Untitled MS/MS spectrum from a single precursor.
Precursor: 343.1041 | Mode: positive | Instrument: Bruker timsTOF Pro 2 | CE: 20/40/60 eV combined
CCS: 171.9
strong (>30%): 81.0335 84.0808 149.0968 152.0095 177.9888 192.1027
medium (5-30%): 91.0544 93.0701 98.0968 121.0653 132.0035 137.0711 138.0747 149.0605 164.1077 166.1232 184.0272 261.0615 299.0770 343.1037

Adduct [M+H]+ -> M = 343.1041 - 1.0073 = 342.0968 Da
We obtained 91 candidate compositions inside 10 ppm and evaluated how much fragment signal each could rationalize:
C16H14N4O5 +1.2 ppm, 100%
C14H16F2N4O2S +1.8 ppm, 100%
C11H15ClN8O3 +3.7 ppm, 100%
Although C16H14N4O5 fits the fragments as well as C14H16F2N4O2S does, the formula is C14H16F2N4O2S (+1.8 ppm, RDBE 8).
Candidate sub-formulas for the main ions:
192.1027 C11H14NO2+, loss of C3H3F2N3S
177.9888 C4H2F2N3OS+, loss of C10H15NO
152.0095 C3H4F2N3S+, loss of C11H13NO2
84.0808 C5H10N+, loss of C9H7F2N3O2S; tetrahydropyridinium (piperidine type)
81.0335 C5H5O+, loss of C9H12F2N4OS
Cleavage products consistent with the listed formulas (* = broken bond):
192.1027 *C(=O)N1CCC(C)CC1c1ccco1
177.9888 *C(=O)Nc1nnc(C(F)F)s1
152.0095 *Nc1nnc(C(F)F)s1
81.0335 *C(*)c1ccco1
The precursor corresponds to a C14H16F2N4O2S species with structure CC1CCN(C(=O)Nc2nnc(C(F)F)s2)C(c2ccco2)C1.
